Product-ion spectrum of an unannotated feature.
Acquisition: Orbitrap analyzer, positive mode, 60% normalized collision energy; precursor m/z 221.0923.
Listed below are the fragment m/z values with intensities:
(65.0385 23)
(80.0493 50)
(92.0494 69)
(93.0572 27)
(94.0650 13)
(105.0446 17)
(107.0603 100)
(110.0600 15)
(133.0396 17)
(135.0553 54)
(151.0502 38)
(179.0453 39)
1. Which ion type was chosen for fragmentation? [M+H]+
2. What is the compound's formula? C11H12N2O3
3. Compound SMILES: CC(C)n1c(=O)[nH]c2ccc(C(=O)O)cc21
